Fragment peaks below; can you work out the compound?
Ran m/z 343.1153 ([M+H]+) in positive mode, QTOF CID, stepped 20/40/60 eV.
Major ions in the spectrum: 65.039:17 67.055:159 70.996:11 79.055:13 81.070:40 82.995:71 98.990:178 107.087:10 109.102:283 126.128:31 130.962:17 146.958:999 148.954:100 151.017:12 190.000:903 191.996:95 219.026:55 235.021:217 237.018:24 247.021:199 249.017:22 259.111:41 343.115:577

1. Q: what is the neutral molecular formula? C15H22N2O3S2
2. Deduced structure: CC(NS(=O)(=O)c1cccs1)C(=O)NCCC1=CCCCC1
